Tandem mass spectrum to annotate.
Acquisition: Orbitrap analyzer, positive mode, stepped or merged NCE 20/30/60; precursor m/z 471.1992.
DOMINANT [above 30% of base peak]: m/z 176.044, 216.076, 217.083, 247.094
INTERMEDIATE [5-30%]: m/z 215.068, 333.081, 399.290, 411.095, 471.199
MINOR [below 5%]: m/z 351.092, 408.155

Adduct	[M+Na]+
Formula	C24H32O8
Class	Organooxygen compounds
Smiles	C=CCC1=CC2(OC)C(=O)C(OC)(OC)C1C1C(OC)(OC)C(=O)C(OC)=CC12CC=C
Name	Asatone
